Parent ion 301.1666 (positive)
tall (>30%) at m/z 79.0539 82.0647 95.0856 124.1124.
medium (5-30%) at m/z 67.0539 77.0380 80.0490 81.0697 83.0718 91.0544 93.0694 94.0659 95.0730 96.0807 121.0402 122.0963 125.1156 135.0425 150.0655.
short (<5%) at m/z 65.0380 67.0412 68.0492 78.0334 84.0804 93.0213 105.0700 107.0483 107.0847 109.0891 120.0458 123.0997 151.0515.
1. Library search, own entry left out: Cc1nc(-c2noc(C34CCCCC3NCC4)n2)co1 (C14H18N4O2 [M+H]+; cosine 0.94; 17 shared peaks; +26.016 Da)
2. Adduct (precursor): [M+H]+
3. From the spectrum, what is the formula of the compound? C16H20N4O2
4. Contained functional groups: methoxy; secondary amine; pyridine; pyrrolidine
5. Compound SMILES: COc1cnccc1-c1noc(C23CCCCC2NCC3)n1
6. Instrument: Bruker timsTOF Pro 2
7. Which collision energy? 60 eV
8. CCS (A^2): 174.7
